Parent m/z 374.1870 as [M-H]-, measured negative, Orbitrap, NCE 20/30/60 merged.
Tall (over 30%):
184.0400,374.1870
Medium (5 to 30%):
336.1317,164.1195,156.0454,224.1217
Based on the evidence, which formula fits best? C23H25N3O2
Composition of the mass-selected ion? C23H24N3O2-
Annotate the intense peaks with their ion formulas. 184.0400 C11H6NO2-; 156.0454 C10H6NO-
Q: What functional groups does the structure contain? amide, tertiary amine, benzene ring, pyridine, piperazine
Which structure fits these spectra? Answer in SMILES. c12ccccc1cc(CC(=O)N1CCN(CCc3ccccc3)CC1)c(=O)[nH]2
